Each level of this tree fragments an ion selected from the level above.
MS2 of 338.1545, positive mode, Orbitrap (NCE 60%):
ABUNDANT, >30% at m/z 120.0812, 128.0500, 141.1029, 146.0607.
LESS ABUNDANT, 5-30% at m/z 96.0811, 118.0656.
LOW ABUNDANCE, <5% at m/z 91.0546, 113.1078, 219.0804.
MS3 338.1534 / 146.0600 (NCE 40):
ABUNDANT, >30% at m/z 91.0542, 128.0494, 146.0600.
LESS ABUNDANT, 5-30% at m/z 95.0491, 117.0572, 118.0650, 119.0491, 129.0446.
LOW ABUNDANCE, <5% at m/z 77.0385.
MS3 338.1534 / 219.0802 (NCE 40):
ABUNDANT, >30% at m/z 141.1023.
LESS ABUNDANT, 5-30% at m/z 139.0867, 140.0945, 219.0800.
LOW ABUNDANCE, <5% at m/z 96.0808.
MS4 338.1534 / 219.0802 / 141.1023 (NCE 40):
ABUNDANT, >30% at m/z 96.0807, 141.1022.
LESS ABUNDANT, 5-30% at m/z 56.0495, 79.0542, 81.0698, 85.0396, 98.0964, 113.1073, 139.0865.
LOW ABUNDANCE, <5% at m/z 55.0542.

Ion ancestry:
C16H24N3O3S+, minus C7H16N2O2S gives C9H8NO+
1. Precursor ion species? [M+H]+
2. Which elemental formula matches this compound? C16H23N3O3S
3. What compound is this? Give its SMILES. CS(=O)(=O)NCC1CCCCN1C(=O)N1CCc2ccccc21
